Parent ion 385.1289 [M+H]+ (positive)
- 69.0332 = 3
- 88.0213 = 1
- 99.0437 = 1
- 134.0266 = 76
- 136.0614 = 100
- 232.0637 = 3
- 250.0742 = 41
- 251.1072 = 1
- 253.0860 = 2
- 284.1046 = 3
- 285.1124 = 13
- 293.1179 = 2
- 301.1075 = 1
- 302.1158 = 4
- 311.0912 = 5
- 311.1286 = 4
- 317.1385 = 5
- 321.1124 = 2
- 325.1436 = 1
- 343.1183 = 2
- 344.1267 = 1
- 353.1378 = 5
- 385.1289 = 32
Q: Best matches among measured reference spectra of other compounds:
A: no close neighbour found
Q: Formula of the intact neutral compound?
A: C14H20N6O5S
Q: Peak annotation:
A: 250.0742 C9H16NO5S+, 136.0614 C5H6N5+, 134.0266 C4H8NO2S+
Q: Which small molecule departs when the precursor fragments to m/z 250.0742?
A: C5H5N5
Q: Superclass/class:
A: 5-deoxy-5-thionucleosides
Q: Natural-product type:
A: Carbohydrates; Nucleosides
Q: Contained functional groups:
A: carboxylic acid, alcohol, primary amine, thioether, imidazole, pyrimidine
Q: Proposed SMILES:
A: Nc1ncnc2c1ncn2C1OC(CSCCC(N)C(=O)O)C(O)C1O
Q: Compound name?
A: S-adenosylhomocysteine
Q: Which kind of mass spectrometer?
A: Orbitrap ID-X
Q: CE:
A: 15% (normalized)
